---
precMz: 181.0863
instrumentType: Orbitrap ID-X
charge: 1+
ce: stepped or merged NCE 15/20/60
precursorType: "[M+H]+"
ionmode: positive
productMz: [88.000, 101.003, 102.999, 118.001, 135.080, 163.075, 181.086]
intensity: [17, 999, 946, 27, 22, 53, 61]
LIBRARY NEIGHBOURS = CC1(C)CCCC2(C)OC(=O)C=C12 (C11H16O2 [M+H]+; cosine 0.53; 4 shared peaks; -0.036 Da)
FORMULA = C10H12O3
NEUTRAL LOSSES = H2O (water) to 163.075
SMILES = CC(=O)c1ccc(O)c(CCO)c1
NAME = 1-[4-hydroxy-3-(2-hydroxyethyl)phenyl]ethan-1-one
